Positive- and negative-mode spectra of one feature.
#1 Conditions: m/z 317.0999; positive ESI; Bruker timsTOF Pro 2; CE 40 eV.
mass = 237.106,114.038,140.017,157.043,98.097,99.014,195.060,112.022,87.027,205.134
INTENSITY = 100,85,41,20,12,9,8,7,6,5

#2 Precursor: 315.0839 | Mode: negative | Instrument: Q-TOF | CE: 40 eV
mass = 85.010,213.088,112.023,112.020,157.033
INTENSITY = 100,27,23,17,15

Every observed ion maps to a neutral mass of 316.0926 from 317.0999 as [M+H]+, 316.0912 from 315.0839 as [M-H]-.
1. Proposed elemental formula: C13H20N2O3S2
2. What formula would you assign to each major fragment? from the [M+H]+ precursor, 237.106 C12H17N2OS+, 157.043 C6H9N2OS+, 140.017 C6H6NOS+, 114.038 C5H8NS+, 98.097 C6H12N+
3. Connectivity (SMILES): CCc1ncsc1C(=O)NC1CCC(S(C)(=O)=O)CC1
